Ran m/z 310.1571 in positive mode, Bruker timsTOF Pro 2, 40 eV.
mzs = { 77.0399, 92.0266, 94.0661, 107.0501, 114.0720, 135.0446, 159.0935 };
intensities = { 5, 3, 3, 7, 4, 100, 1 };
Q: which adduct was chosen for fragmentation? [M+H]+
Give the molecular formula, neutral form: C15H20FN3O3
Best-matching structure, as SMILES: COc1ccc(C(=O)NCC2CC(F)CN2CC(N)=O)cc1
